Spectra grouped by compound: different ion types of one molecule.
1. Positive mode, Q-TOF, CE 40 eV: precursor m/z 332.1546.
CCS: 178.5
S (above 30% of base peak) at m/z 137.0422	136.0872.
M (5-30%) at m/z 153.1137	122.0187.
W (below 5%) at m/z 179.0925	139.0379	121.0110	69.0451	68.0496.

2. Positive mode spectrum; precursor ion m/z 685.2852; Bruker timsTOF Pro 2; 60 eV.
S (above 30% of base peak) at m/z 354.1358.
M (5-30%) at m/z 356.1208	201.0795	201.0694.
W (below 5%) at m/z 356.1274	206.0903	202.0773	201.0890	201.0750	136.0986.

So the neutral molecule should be 331.1473 from 332.1546 as [M+H]+; 331.1480 from 685.2852 as [2M+Na]+.
Q: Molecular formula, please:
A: C16H21N5OS
Q: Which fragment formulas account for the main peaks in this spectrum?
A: from the [M+H]+ precursor, 153.1137 C7H13N4+; 137.0422 C8H9S+; 136.0872 C7H10N3+; 122.0187 C7H6S+
Q: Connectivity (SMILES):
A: S(C)c1ccc(CNC(=O)NC2CCCn3nc(C)nc32)cc1
Q: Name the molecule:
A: 3-{2-methyl-5H,6H,7H,8H-[1,2,4]triazolo[1,5-a]pyridin-8-yl}-1-{[4-(methylsulfanyl)phenyl]methyl}urea
